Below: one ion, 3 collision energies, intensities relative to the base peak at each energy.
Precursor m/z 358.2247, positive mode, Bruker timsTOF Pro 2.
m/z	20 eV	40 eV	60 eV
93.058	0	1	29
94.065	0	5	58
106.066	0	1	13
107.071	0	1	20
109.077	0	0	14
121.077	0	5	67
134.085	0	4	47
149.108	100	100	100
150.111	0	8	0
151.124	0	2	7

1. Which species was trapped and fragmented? [M+H]+
2. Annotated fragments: 149.108 C9H13N2+, 134.085 C8H10N2+, 121.077 C7H9N2+, 109.077 C6H9N2+, 106.066 C7H8N+, 94.065 C6H8N+, 93.058 C6H7N+
3. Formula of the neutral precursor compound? C19H27N5O2
4. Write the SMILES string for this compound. CCN(C)c1ccc(CN2CCC(C(=O)Nc3cc(C)on3)CC2)cn1
5. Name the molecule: 1-({6-[ethyl(methyl)amino]pyridin-3-yl}methyl)-N-(5-methyl-1,2-oxazol-3-yl)piperidine-4-carboxamide
